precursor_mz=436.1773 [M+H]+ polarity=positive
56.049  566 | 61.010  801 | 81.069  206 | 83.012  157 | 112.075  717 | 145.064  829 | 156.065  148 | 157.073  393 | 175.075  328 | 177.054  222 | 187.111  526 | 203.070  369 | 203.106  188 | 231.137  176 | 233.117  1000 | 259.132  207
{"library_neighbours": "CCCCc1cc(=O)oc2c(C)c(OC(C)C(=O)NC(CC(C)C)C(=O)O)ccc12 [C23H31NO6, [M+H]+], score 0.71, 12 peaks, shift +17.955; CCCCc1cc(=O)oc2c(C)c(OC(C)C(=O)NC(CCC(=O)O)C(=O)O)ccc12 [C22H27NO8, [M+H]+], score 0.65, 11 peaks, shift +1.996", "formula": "C22H29NO6S", "precursor_ion": "C22H30NO6S+", "class": "Organic acids and derivatives > Carboxylic acids and derivatives", "groups": "carboxylic acid; amide; thioether; benzene ring", "smiles": "CCCCc1cc(=O)oc2c(C)c(OC(C)C(=O)NC(CCSC)C(=O)O)ccc12", "name": "EiM07-16990", "instrument": "Orbitrap ID-X", "collision_energy": "NCE 60"}
